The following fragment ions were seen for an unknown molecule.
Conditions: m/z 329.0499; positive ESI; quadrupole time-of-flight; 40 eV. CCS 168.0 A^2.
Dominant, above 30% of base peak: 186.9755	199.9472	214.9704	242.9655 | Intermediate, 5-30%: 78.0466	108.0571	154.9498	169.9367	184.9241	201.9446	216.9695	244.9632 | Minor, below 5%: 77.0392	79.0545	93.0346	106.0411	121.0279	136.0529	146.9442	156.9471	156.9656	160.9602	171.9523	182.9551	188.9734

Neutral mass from [M+H]+: 329.0499 - 1.0073 = 328.0426 Da.
Allowing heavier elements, C13H17BrN2O3 fits at +1.1 ppm (RDBE 6).
So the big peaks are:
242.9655 C9H8BrO3+, loss of C4H10N2
214.9704 C8H8BrO2+, loss of C5H10N2O
199.9472 C7H5BrO2+, loss of C6H13N2O
186.9755 C7H8BrO+, loss of C6H10N2O2
154.9498 C6H4Br+, loss of C7H14N2O3
Spectrum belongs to (3S)-1-(4-bromo-3,5-dimethoxybenzoyl)pyrrolidin-3-amine (C13H17BrN2O3); structure given as COc1cc(C(=O)N2CCC(N)C2)cc(OC)c1Br.
Some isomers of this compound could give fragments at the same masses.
